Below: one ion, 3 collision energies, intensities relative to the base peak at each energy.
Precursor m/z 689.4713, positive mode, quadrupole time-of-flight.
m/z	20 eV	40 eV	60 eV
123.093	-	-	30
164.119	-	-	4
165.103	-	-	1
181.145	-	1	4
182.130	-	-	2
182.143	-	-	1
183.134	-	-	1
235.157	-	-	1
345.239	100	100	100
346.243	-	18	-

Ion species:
[2M+H]+
What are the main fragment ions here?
345.239 C18H29N6O+, 123.093 C7H11N2+
Chemical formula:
C18H28N6O
Which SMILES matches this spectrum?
Cc1nn(C)c(C)c1CCC(=O)NC1CCc2nnc(C(C)C)n2C1
